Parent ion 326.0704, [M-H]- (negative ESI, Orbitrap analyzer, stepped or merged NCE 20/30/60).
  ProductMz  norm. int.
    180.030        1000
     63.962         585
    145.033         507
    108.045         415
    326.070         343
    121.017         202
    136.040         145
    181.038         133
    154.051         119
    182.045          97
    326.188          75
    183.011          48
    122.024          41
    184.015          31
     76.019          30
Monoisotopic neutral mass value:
327.0777
Precursor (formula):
C14H16NO6S-
Assign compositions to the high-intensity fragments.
180.030 C8H6NO4-, 145.033 C6H9O2S-, 63.962 O2S-
Suggest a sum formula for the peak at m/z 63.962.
O2S-
The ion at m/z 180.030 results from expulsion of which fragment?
C6H10O2S
What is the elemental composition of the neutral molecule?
C14H17NO6S
Equivalents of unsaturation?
7
Detected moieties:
carboxylic acid, phenol, methoxy, aniline nitrogen, sulfonamide, benzene ring
Q: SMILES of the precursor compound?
COc1cc(C(=O)O)cc(NS(=O)(=O)C2=CCCCC2)c1O
